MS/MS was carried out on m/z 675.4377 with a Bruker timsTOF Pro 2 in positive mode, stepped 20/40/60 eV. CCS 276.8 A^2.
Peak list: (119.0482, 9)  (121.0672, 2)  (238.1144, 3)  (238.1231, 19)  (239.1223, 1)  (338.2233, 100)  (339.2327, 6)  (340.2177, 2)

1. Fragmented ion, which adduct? [2M+H]+
2. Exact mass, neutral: 337.2154
3. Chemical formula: C21H27N3O
4. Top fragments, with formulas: 338.2233 C21H28N3O+; 238.1231 C16H16NO+; 119.0482 C8H7O+
5. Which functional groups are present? amide; tertiary amine; benzene ring; piperazine
6. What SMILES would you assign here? Cc1cccc(C(=O)Nc2ccc(CCN3CCN(C)CC3)cc2)c1
